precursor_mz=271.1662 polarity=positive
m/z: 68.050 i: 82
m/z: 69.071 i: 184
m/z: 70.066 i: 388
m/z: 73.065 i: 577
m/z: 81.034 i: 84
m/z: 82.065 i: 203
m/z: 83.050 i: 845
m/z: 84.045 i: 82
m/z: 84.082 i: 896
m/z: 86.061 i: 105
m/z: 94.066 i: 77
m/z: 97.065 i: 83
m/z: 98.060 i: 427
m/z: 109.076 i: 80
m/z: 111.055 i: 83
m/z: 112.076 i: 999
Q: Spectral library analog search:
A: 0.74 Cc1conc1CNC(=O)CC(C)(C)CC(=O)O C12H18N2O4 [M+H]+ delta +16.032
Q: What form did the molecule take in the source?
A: [M+H]+
Q: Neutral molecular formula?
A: C13H22N2O4
Q: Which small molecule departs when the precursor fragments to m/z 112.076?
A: C7H13NO3
Q: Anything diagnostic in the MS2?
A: 84.082 = tetrahydropyridinium (piperidine type)
Q: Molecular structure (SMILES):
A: CN1CC(NC(=O)CC(C)(C)CC(=O)O)CCC1=O
Q: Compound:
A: 3,3-dimethyl-4-[(1-methyl-6-oxopiperidin-3-yl)carbamoyl]butanoic acid
Q: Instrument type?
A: Bruker timsTOF Pro 2
Q: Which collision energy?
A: 60 eV
Q: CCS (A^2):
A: 161.6
